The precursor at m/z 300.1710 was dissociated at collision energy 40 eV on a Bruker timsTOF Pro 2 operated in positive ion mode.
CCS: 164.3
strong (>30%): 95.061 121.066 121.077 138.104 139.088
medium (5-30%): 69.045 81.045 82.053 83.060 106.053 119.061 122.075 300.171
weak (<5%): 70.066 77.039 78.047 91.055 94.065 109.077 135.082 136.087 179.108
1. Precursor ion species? [M+H]+
2. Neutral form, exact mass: 299.1634
3. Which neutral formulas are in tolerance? C17H21N3O2 (+1.2 ppm), C15H26NO3P (-4.4 ppm), C12H27FNO4P (-8.2 ppm), C11H26ClN3O4 (+8.5 ppm); 22 CHNOPSFCl formulas within 10 ppm
4. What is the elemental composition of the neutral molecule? C17H21N3O2
5. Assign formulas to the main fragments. 121.077 C7H9N2+, 121.066 C8H9O+, 95.061 C5H7N2+
6. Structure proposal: COc1ccc(CCC(=O)NC2CCc3nccn3C2)cc1
7. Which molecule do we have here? N-{5H,6H,7H,8H-imidazo[1,2-a]pyridin-6-yl}-3-(4-methoxyphenyl)propanamide
